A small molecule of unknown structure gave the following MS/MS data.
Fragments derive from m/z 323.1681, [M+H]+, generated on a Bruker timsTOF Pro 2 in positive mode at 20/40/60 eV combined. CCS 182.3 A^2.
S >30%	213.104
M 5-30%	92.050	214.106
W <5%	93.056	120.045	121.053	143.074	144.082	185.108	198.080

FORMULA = C16H20F2N4O
SMILES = c1cc(Cn2c(C)cc(C(=O)NCC(F)(F)CN)c2C)ccn1
NAME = N-(3-amino-2,2-difluoropropyl)-2,5-dimethyl-1-[(pyridin-4-yl)methyl]-1H-pyrrole-3-carboxamide
